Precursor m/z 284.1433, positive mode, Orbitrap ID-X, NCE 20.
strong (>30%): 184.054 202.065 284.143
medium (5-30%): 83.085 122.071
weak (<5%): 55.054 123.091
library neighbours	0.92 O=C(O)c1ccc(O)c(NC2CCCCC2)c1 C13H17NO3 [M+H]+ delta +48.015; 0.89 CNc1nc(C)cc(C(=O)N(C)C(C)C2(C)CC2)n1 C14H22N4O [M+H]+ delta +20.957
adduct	[M+H]+
formula	C13H21N3O2S
precursor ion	C13H22N3O2S+
smiles	O=S(=O)(CCn1cc(C2CC2)nn1)C1CCCCC1
